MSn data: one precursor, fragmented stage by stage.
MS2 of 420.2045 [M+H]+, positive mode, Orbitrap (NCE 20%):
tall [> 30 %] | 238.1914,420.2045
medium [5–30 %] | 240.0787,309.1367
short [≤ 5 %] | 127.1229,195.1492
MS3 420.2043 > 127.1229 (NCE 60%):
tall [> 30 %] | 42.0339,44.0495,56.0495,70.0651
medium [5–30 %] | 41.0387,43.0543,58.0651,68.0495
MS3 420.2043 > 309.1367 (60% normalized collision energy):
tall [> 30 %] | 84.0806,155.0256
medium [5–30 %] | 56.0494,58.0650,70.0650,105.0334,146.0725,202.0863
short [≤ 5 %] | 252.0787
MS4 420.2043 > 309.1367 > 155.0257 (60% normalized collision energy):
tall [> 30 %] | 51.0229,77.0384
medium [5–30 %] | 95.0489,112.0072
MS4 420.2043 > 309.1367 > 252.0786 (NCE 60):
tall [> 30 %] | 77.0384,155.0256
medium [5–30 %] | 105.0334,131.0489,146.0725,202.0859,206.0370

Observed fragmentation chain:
C22H31ClN3O3+ -(C15H16ClNO3)-> C7H15N2+
C22H31ClN3O3+ -(C6H9NO)-> C16H22ClN2O2+ -(C8H14N2O)-> C8H8ClO+
C22H31ClN3O3+ -(C6H9NO)-> C16H22ClN2O2+ -(C3H7N)-> C13H15ClNO2+
Formula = C22H30ClN3O3
Smiles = COc1ccc(CC(=O)N2CCCN(C3CCN(CC4CC4)C3=O)CC2)cc1Cl
Name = 3-{4-[2-(3-CHLORO-4-METHOXYPHENYL)ACETYL]-1,4-DIAZEPAN-1-YL}-1-(CYCLOPROPYLMETHYL)PYRROLIDIN-2-ONE
